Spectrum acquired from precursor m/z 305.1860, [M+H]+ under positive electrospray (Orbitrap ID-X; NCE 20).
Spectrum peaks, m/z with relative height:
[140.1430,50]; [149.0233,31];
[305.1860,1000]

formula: C17H24N2O3
fragments: 149.0233 C8H5O3+; 140.1430 C9H18N+
rdbe: 7
smiles: CC(C)N1CCC(CNC(=O)c2ccc3c(c2)OCO3)CC1
